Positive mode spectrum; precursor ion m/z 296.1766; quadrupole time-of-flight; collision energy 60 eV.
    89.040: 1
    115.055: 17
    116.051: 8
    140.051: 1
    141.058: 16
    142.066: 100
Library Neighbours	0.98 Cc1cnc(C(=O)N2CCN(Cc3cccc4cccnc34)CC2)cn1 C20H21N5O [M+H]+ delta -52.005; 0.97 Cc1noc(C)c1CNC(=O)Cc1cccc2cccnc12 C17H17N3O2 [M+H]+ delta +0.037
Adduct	[M+H]+
Candidate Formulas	C15H22FN3O2 (-1.0 ppm), C18H21N3O (+2.9 ppm), C17H26ClNO (-3.3 ppm), C13H27FNO3P (-6.6 ppm), C11H18FN9 (+8.1 ppm); 14 CHNOPSFCl formulas within 10 ppm
Formula	C18H21N3O
Fragments	142.066 C10H8N+, 141.058 C10H7N+
Groups	urea; benzene ring; pyridine; piperidine
Smiles	C=CC1CCN(C(=O)NCc2cccc3cccnc23)CC1
